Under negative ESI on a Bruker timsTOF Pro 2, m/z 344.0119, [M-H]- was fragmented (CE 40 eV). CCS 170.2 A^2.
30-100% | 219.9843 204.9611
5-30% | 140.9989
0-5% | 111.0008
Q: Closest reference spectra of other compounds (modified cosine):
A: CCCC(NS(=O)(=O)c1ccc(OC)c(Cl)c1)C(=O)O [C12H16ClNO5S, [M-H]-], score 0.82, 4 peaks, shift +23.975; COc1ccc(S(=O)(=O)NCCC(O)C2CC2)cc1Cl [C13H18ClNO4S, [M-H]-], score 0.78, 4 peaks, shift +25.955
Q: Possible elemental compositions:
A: C12H12ClN3O5S (+1.6 ppm), C9H14F2N3O3PS2 (+2.8 ppm), C21H3F4N (-2.9 ppm), C10H8F5N3O3S (-4.3 ppm), C13H2F3N7O2 (-8.8 ppm); 110 CHNOPSFCl formulas within 10 ppm
Q: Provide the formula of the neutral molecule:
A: C12H12ClN3O5S
Q: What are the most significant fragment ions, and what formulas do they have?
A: 219.9843 C7H7ClNO3S-
Q: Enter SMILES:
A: COc1ccc(S(=O)(=O)Nc2cc(C(=O)O)n(C)n2)cc1Cl
